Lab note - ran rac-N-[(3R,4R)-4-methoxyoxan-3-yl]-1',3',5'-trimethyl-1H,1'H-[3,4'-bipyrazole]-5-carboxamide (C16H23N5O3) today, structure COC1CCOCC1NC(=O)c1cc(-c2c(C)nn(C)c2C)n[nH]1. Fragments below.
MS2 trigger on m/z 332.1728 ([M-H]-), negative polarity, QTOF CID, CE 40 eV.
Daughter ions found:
175.0993 : 100 C9H11N4-
244.1206 : 62 C12H14N5O-
134.0714 : 26 C7H8N3-
332.1739 : 20 C16H22N5O3-
300.1480 : 19 C15H18N5O2-
270.1360 : 17 C14H16N5O-
160.0751 : 16
272.1164 : 15 C13H14N5O2-
119.0480 : 14
257.0920 : 11
200.0934 : 9 C10H10N5-
202.0856 : 7
228.1252 : 5 C12H14N5-
93.0452 : 5 C5H5N2-
217.1103 : 4 C11H13N4O-
134.0792 : 3
229.1078 : 2
